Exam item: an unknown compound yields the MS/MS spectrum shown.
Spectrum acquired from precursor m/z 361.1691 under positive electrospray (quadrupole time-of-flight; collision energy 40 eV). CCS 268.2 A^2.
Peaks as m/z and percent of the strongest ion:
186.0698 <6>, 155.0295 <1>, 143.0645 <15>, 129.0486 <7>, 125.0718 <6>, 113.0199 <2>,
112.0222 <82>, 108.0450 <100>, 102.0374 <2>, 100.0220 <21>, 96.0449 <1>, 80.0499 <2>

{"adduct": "[M+H]+", "formula": "C18H24N4O2S", "smiles": "Cc1ncc(CN(C)C(=O)NCc2cccnc2OC2CCCC2)s1"}
